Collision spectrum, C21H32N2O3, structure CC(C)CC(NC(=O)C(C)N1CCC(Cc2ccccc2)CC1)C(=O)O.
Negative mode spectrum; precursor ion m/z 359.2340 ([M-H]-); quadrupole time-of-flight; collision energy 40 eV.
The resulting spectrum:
strong (>30%): 130.0876 [C6H12NO2-]
medium (5-30%): 140.1089 [C8H14NO-] 315.2419 [C20H31N2O-] 359.2343 [C21H31N2O3-]
weak (<5%): 138.0921 [C8H12NO-]
